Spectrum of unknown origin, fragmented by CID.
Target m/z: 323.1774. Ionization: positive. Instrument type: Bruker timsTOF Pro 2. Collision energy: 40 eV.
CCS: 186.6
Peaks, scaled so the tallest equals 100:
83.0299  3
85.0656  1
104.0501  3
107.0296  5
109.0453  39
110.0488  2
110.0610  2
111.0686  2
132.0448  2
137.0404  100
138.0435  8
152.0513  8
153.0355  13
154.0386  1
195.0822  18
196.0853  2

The [M+H]+ assignment implies a neutral mass of 323.1774 - 1.0073 = 322.1701 Da.
For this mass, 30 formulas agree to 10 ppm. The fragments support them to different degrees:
C17H23FN2O3 +2.6 ppm, 100%
C20H22N2O2 +6.2 ppm, 76%
C22H23FO -9.8 ppm, 86%
Annotation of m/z 152.0513 as C8H7FNO+ requires C17H23FN2O3; C22H23FO cannot supply it.
Chosen: C17H23FN2O3. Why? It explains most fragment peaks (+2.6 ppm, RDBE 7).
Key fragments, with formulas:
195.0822 C11H12FO2+, loss of C6H12N2O
153.0355 C8H6FO2+, loss of C9H18N2O
152.0513 C8H7FNO+, loss of C9H17NO2
137.0404 C8H6FO+, loss of C9H18N2O2
109.0453 C7H6F+, loss of C10H18N2O3; fluorobenzyl
107.0296 C7H4F+, loss of C10H20N2O3
Fragments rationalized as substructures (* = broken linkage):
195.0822 *C(=O)c1ccc(F)c(COC(C)C)c1
153.0355 *OCc1cc(C(*)=O)ccc1F
152.0513 *Cc1cc(C(=O)N*)ccc1F
137.0404 *Cc1cc(C(*)=O)ccc1F
Result: 4-fluoro-N-(2-methyl-6-oxopiperidin-3-yl)-3-[(propan-2-yloxy)methyl]benzamide | C17H23FN2O3 | C1(NC(=O)c2ccc(F)c(COC(C)C)c2)CCC(=O)NC1C
